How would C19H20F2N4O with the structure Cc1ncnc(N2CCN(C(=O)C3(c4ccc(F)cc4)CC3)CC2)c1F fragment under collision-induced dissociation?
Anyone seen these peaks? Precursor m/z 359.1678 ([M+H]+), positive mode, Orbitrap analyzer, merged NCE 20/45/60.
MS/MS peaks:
mz,intensity,formula
70.065,6,C4H8N+
115.054,9,C9H7+
135.060,38,C9H8F+
146.053,5,
154.077,5,C7H9FN3+
161.076,5,
232.113,30,C14H15FNO+
359.167,100,C19H21F2N4O+
